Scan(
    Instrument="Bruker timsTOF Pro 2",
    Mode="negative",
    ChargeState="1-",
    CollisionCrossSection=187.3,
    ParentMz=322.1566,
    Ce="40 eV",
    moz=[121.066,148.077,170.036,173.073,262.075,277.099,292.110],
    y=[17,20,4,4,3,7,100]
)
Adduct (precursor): [M-H]-
Candidate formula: C19H21N3O2
Interpreted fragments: 292.110 C17H14N3O2-, 277.099 C17H13N2O2-, 121.066 C8H9O-
Propose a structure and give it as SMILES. COc1c(C)cc(CN(C)c2nc3ccccc3c(=O)[nH]2)cc1C
